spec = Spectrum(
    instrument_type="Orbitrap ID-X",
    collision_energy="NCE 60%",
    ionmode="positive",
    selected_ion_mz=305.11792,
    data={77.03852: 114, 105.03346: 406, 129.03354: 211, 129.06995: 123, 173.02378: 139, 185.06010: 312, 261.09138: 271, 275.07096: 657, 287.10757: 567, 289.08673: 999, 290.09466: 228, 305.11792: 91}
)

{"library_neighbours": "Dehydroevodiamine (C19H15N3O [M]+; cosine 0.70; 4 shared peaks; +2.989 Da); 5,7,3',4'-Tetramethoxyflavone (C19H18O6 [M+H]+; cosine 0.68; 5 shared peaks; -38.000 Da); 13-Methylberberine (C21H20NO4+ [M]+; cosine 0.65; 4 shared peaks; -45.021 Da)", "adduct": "[M+H]+", "neutral_mass": "304.1099", "candidate_formulas": "C11H18FN4O3P (+1.9 ppm), C20H16O3 (+2.3 ppm), C10H17FN6O2S (-3.7 ppm); 23 CHNOPSFCl formulas within 5 ppm", "formula": "C20H16O3", "fragments": "290.09466 C19H14O3+; 289.08673 C19H13O3+; 287.10757 C20H15O2+; 275.07096 C18H11O3+; 261.09138 C18H13O2+; 185.06010 C12H9O2+; 77.03852 C6H5+", "class": "Pyranoflavonoids", "np_class": "Shikimates and Phenylpropanoids / Flavonoids", "smiles": "CC1(C)C=Cc2c(ccc3c(=O)cc(-c4ccccc4)oc23)O1", "name": "8,8-Dimethyl-2-phenyl-4H,8H-benzo(1,2-b:3,4-b')dipyran-4-one", "reported_from": "Lonchocarpus subglaucescens"}
